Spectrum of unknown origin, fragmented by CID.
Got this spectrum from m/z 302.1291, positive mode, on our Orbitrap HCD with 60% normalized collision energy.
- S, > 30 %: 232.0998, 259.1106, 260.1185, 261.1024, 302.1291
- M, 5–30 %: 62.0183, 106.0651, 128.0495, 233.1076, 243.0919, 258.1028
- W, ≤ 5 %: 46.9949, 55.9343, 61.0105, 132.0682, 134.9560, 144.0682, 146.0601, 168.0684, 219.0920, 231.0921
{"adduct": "[M+H]+", "formula": "C19H15N3O", "smiles": "CC(=O)Nc1ccc(-c2cn3ccc4ccccc4c3n2)cc1"}
